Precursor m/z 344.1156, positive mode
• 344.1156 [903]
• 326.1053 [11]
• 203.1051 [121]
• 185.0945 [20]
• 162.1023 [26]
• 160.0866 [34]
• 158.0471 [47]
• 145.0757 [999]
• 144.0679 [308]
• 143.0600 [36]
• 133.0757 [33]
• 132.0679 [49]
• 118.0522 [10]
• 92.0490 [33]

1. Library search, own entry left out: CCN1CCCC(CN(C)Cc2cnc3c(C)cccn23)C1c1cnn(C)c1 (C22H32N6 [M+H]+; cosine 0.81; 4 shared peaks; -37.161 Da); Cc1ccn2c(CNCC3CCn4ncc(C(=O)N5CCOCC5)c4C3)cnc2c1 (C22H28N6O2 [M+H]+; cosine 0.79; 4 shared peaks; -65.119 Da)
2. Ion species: [M+H]+
3. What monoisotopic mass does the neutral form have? 343.1088
4. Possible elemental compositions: C18H18ClN3O2 (-1.3 ppm), C12H19F2NO8 (+1.3 ppm), C13H18ClF4N3O (+2.5 ppm); 31 CHNOPSFCl formulas within 5 ppm
5. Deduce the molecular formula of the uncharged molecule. C18H18ClN3O2
6. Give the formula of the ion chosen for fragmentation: C18H19ClN3O2+
7. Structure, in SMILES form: Cc1cc(Cl)ccc1OCC(=O)NCCc1nc2ccccc2[nH]1
8. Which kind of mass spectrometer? Orbitrap ID-X
9. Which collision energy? NCE 20/30/60 merged
